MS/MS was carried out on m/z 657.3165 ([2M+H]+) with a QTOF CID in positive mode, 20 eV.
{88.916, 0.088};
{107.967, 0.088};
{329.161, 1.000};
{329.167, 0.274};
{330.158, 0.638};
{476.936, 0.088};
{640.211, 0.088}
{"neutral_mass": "328.1535", "formula": "C17H20N4O3", "rdbe": "10"}
